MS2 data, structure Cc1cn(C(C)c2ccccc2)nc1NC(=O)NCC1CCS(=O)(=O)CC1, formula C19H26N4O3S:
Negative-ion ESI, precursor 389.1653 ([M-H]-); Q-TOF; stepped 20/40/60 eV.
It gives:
mass=63.9619, height=7
mass=95.0484, height=92
mass=96.0815, height=6
mass=160.0428, height=17
mass=188.0379, height=100
mass=200.1207, height=14
mass=389.1633, height=32
Ion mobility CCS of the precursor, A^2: 201.5
